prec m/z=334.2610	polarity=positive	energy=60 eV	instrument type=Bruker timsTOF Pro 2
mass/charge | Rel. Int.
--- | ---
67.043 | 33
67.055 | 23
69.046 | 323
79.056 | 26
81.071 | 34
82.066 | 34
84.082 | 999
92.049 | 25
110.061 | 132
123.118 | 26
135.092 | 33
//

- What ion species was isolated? [M+H]+
- The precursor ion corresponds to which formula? C18H32N5O+
- Write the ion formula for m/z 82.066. C5H8N+
- Best-fit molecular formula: C18H31N5O
- SMILES: CC1(C)CC(NC(=O)N2CCCCC2c2ncc[nH]2)CC(C)(C)N1
